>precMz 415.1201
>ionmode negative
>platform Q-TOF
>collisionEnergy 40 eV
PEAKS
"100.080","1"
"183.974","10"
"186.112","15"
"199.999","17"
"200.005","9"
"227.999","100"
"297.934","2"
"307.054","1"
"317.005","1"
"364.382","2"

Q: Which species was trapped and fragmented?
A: [M-H]-
Q: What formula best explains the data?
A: C19H26Cl2N2O4
Q: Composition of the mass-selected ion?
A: C19H25Cl2N2O4-
Q: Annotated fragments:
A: 227.999 C10H8Cl2NO-; 200.005 C9H8Cl2N-; 186.112 C9H16NO3-; 183.974 C8H4Cl2N-
Q: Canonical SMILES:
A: CC(C)(C)C(O)CC(CO)NC(=O)C1CCN(c2ccc(Cl)c(Cl)c2)C1=O
